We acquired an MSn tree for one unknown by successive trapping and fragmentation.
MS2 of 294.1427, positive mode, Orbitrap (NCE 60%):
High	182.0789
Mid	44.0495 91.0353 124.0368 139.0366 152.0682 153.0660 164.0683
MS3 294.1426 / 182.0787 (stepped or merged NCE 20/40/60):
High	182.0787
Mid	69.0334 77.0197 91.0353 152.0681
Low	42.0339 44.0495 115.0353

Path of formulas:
C12H19F3N3O2+, minus C5H8N2O gives C7H11F3NO+
ADDUCT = [M+H]+
FORMULA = C12H18F3N3O2
SMILES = c1(CCC)nc(CN2CCCC(O)(C(F)(F)F)C2)no1
